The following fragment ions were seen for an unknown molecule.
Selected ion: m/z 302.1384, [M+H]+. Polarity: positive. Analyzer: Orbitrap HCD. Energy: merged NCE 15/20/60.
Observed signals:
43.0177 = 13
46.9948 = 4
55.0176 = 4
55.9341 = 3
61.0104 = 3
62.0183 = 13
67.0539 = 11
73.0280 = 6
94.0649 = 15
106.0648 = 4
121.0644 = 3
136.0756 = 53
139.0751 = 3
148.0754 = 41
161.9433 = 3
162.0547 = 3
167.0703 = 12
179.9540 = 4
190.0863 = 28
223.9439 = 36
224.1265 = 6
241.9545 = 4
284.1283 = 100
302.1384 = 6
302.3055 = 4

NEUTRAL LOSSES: H2O (water) to 284.1283
FORMULA: C17H19NO4
SMILES: CC(=O)c1cccc(NC(=O)C2C3CCC(C3)C2C(=O)O)c1
